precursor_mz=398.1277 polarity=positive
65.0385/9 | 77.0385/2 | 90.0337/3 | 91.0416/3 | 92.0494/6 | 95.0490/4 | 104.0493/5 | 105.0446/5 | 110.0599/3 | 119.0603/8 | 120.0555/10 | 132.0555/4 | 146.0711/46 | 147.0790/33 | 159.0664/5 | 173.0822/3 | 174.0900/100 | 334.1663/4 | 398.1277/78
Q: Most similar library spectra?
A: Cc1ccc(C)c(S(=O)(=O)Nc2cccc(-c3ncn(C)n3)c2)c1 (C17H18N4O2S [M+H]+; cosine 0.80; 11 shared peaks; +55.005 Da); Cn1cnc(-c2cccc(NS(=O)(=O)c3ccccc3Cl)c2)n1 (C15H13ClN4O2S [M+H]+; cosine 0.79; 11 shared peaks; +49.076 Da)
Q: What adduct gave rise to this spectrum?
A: [M+H]+
Q: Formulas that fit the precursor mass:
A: C17H21F2N5S2 (-0.6 ppm), C10H23Cl2F2N7O3 (-0.8 ppm), C19H19N5O3S (-1.1 ppm), C11H27Cl2FN5O3P (-2.1 ppm), C12H22F3NO10 (+2.1 ppm); 73 CHNOPSFCl formulas within 5 ppm
Q: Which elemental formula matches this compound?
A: C19H19N5O3S
Q: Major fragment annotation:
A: 174.0900 C9H10N4+, 159.0664 C8H7N4+, 146.0711 C8H8N3+, 104.0493 C7H6N+, 92.0494 C6H6N+, 91.0416 C6H5N+
Q: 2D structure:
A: Cn1cnnc1-c1ccc(NS(=O)(=O)c2ccc(N3CCCC3=O)cc2)cc1
Q: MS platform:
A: Orbitrap ID-X, MSn scans merged into one pseudo-MS2
Q: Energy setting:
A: merged NCE 20/40/45/60
